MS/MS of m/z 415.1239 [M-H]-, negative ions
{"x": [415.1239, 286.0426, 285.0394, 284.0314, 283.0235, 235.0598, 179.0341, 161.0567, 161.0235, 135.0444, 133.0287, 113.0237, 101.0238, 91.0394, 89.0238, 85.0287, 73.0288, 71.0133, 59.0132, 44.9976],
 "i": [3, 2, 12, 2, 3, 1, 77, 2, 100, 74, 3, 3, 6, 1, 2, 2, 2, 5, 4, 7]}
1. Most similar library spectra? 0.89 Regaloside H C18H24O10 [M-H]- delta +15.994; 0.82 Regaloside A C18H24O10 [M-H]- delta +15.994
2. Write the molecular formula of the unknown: C18H24O11
3. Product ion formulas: 179.0341 C9H7O4-, 161.0235 C9H5O3-, 135.0444 C8H7O2-, 101.0238 C4H5O3-, 44.9976 CHO2-
4. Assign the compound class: Lipids and lipid-like molecules > Glycerolipids
5. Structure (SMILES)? O=C(C=Cc1ccc(O)c(O)c1)OCC(O)COC1OC(CO)C(O)C(O)C1O
6. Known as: Regaloside C
7. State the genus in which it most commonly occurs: Lilium
8. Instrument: Orbitrap ID-X
9. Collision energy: 45% (normalized)
